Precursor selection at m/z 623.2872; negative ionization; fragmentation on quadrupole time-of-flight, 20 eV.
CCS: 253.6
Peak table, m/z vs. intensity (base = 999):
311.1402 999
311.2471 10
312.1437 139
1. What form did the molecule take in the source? [2M-H]-
2. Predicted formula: C18H20N2O3
3. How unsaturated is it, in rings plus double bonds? 10
